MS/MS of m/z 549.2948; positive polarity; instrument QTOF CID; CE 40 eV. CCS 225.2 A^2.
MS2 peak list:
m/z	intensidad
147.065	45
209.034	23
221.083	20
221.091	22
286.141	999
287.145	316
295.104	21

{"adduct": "[2M+Na]+", "formula": "C15H21NO3", "smiles": "CC1(C)CC1C(=O)NCc1ccc(OC)c(OC)c1"}
